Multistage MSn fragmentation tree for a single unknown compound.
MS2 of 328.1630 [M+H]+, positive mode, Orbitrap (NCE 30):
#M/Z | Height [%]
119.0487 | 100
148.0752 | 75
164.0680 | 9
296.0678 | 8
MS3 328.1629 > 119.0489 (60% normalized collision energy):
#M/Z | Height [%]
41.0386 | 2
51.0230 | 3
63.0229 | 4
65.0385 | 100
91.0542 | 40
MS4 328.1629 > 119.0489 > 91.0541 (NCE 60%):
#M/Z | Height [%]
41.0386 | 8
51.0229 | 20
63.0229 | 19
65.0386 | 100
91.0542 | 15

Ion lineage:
C16H21F3N3O+ -(C8H14F3N3)-> C8H7O+ -(CO)-> C7H7+
What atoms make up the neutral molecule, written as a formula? C16H20F3N3O. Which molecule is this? rac-4-(2-aminoethyl)-N-{[(1R,5S)-5-(trifluoromethyl)-3-azabicyclo[3.1.0]hexan-1-yl]methyl}benzamide. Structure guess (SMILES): NCCc1ccc(C(=O)NCC23CNCC2(C(F)(F)F)C3)cc1.
